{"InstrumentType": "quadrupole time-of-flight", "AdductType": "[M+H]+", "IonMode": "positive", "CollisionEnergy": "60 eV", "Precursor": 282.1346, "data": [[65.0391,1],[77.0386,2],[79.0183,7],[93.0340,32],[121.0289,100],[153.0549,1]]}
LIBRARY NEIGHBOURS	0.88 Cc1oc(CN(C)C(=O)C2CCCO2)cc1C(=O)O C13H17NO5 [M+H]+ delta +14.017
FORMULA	C14H19NO5
SMILES	COC(=O)c1cc(CN(C)C(=O)C2(CO)CC2)oc1C
NAME	methyl 5-({1-[1-(hydroxymethyl)cyclopropyl]-N-methylformamido}methyl)-2-methylfuran-3-carboxylate
